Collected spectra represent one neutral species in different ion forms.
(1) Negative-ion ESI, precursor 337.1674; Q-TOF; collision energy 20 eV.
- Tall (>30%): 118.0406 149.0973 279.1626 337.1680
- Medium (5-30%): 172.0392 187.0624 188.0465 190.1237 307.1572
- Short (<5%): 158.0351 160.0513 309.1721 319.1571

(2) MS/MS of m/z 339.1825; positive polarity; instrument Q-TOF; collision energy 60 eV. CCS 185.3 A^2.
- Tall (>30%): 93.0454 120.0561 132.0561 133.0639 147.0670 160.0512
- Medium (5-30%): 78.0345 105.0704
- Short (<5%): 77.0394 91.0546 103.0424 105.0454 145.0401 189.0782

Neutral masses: 338.1747 from 337.1674 as [M-H]-; 338.1752 from 339.1825 as [M+H]+.
{"formula": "C19H22N4O2", "fragments": "from the [M-H]- precursor, 307.1572 C18H19N4O-; 279.1626 C17H19N4-; 190.1237 C12H16NO-; 149.0973 C10H13O-; 118.0406 C6H4N3-", "smiles": "c1(C(C)C)ccc(C)c(OCC(=O)NCc2nnc3ccccn23)c1"}
